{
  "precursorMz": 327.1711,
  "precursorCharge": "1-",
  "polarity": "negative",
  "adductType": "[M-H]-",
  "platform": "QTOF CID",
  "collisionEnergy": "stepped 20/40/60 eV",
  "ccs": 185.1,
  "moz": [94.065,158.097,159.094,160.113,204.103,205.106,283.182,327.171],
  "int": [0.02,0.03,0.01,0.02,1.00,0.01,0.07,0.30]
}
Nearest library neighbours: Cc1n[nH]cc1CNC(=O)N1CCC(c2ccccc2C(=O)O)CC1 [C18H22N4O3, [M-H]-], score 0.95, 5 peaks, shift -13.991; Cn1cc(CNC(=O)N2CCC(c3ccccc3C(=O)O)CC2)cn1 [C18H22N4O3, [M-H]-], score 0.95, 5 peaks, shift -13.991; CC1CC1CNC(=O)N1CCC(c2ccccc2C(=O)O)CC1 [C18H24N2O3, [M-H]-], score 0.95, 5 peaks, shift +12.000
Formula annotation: C19H24N2O3
Annotate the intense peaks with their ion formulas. 283.182 C18H23N2O-, 204.103 C12H14NO2-, 158.097 C11H12N-
Characteristic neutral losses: CO2 (carbon dioxide) to 283.182
Sum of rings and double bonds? 9
Structural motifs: carboxylic acid, urea, benzene ring, piperidine
Output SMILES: O=C(O)c1ccccc1C1CCN(C(=O)NC2CC2C2CC2)CC1
